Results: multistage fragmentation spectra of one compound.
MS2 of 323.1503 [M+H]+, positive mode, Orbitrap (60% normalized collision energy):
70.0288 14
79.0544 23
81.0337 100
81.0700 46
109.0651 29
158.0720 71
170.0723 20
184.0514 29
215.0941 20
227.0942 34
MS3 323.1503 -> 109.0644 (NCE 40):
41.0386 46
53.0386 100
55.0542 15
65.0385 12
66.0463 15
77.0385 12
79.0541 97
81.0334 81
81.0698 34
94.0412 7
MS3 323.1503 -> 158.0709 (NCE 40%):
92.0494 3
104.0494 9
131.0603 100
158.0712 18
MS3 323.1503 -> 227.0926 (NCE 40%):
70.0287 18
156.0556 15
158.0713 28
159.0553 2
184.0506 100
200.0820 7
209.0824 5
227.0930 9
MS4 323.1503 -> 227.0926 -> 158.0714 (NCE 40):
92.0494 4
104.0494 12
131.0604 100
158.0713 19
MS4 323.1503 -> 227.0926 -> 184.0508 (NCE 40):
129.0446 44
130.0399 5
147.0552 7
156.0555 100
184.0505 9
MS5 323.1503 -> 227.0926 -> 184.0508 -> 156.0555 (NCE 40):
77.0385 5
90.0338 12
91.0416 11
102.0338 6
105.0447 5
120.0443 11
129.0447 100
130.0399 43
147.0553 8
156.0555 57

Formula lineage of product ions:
C18H19N4O2+ -(C11H10N4O)-> C7H9O+
C18H19N4O2+ -(C9H11NO2)-> C9H8N3+
C18H19N4O2+ -(C6H8O)-> C12H11N4O+ -(C3H3NO)-> C9H8N3+
C18H19N4O2+ -(C6H8O)-> C12H11N4O+ -(C2H5N)-> C10H6N3O+ -(CO)-> C9H6N3+
Q: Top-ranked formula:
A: C18H18N4O2
Q: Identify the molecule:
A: 4-(1H-benzimidazol-2-yl)-1-[1-(furan-2-yl)propan-2-yl]-5-imino-2,5-dihydro-1H-pyrrol-3-ol
Q: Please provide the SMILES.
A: CC(Cc1ccco1)N1CC(O)=C(c2nc3ccccc3[nH]2)C1=N
